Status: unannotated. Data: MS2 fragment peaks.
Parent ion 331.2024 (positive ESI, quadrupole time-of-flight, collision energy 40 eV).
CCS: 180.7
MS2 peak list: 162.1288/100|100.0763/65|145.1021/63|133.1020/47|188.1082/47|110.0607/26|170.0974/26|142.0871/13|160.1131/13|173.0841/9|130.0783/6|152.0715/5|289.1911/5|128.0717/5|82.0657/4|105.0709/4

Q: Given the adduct [M+H]+, what is the neutral mass? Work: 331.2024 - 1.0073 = 330.1951 Da.
At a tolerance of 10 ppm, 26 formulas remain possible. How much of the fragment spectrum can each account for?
C19H26N2O3 +2.4 ppm, 97%
C9H24F2N8O3 +3.6 ppm, 83%
C13H27N6O2P +5.5 ppm, 80%
C12H23FN8O2 +7.0 ppm, 83%
C14H24F2N6O -8.6 ppm, 77%
The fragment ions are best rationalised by C19H26N2O3 (delta +2.4 ppm, RDBE 8).
The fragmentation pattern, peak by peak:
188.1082 C12H14NO+, loss of C7H13NO2
170.0974 C12H12N+, loss of C7H15NO3
162.1288 C11H16N+, loss of C8H11NO3
145.1021 C11H13+, loss of C8H14N2O3
133.1020 C10H13+, loss of C9H14N2O3
110.0607 C6H8NO+, loss of C13H19NO2
100.0763 C5H10NO+, loss of C14H17NO2
Product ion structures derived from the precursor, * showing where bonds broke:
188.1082 *C(=O)N1CCc2c(C)cc(C)cc2C1
162.1288 *N1CCc2c(C)cc(C)cc2C1
145.1021 *CCc1c(C)cc(C)cc1C*
110.0607 *CCCN(C*)C(C)=O
The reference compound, CC(=O)N1CCCC(O)(C(=O)N2CCc3c(C)cc(C)cc3C2)C1, has the formula C19H26N2O3.
